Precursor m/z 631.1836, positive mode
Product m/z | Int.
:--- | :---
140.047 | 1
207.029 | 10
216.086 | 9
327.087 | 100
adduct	[2M+Na]+
formula	C16H17ClN2O2
fragments	327.087 C16H17ClN2NaO2+
rdbe	9
smiles	O=C(NCC1(C)CCOC1)c1ccc2ccc(Cl)cc2n1
instrument	Bruker timsTOF Pro 2
collision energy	60 eV
ccs	244.1
